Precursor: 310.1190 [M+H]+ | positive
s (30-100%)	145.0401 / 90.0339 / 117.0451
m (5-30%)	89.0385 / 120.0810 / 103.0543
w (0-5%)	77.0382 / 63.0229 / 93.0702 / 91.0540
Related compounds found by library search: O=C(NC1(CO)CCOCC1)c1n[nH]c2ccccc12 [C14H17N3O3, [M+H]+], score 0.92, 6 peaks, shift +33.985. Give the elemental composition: C17H15N3O3. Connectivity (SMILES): N(C(=O)c1n[nH]c2ccccc12)C(Cc1ccccc1)C(=O)O. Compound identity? 2-[(1H-indazol-3-yl)formamido]-3-phenylpropanoic acid. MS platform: Bruker timsTOF Pro 2. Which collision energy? 60 eV. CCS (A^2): 167.9.
